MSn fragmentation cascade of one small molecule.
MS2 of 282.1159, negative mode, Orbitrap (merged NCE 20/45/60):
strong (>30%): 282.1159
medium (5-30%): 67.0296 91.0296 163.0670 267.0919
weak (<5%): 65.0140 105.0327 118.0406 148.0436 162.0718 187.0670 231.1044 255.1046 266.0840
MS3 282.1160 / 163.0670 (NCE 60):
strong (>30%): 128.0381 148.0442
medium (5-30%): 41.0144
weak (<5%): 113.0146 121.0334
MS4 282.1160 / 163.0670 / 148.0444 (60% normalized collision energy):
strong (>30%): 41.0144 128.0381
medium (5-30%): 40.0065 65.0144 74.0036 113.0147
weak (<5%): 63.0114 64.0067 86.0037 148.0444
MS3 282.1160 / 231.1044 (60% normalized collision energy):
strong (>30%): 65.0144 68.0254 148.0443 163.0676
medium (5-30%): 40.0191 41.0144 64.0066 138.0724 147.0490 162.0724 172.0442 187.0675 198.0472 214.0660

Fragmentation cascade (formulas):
C15H13FN5-, minus C3HN gives C12H12FN4-
In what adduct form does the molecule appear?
[M-H]-
Molecular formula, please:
C15H14FN5
Annotation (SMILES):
C(C)c1cc(Nc2cc(-n3ccnc3)ncn2)ccc1F
